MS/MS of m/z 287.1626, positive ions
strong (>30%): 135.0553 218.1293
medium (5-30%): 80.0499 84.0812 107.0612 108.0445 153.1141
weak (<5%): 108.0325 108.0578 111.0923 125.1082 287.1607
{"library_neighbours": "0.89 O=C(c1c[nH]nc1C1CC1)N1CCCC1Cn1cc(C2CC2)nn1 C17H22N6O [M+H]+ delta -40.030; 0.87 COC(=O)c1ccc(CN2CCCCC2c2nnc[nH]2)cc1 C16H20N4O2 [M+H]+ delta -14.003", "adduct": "[M+H]+", "neutral_mass": "286.1542", "candidate_formulas": "C14H18N6O (+3.9 ppm), C10H23FN2O6 (+4.6 ppm), C10H24ClFN4O2 (-6.5 ppm); 20 CHNOPSFCl formulas within 10 ppm", "formula": "C14H18N6O", "fragments": "218.1293 C12H16N3O+; 135.0553 C7H7N2O+; 107.0612 C6H7N2+; 84.0812 C5H10N+; 80.0499 C5H6N+", "smiles": "C(=O)(c1c[nH]nc1C1CC1)N1CCCC1Cn1ccnn1", "instrument": "Bruker timsTOF Pro 2", "collision_energy": "20/40/60 eV combined", "ccs": "234.3"}
